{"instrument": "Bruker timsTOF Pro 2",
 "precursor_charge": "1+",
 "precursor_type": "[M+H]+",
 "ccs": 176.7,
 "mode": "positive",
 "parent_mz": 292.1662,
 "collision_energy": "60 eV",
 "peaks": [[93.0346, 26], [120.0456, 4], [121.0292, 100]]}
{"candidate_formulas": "C12H22FN3O4 (-1.8 ppm), C15H21N3O3 (+2.2 ppm), C9H22N7O2P (+5.7 ppm), C10H21F4N3O2 (+6.6 ppm), C15H21F4N (-7.2 ppm); 14 CHNOPSFCl formulas within 10 ppm", "formula": "C15H21N3O3", "fragments": "121.0292 C7H5O2+; 120.0456 C7H6NO+; 93.0346 C6H5O+", "rdbe": "7", "smiles": "CNC1CCCN(C(=O)c2ccc(OCC(N)=O)cc2)C1"}
